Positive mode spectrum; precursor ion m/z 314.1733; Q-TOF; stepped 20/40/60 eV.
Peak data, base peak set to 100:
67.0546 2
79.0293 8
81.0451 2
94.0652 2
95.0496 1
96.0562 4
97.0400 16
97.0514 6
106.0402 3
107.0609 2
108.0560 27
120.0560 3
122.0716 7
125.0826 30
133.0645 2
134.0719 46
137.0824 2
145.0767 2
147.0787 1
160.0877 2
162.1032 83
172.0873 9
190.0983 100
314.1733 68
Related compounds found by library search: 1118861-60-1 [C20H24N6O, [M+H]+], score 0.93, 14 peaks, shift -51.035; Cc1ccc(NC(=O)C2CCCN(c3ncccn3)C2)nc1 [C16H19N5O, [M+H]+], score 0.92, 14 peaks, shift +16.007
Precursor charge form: [M+H]+
Candidate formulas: C14H23F4NO2 (-1.5 ppm), C12H28NO6P (+1.9 ppm), C15H19N7O (+2.9 ppm), C20H21F2N (+5.8 ppm); 30 CHNOPSFCl formulas within 10 ppm
Elemental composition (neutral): C15H19N7O
What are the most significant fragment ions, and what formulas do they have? 190.0983 C10H12N3O+; 162.1032 C9H12N3+; 134.0719 C7H8N3+
Calc. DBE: 10
SMILES: O=C(C1CCCN(c2ncccn2)C1)N1CCCn2ncnc21
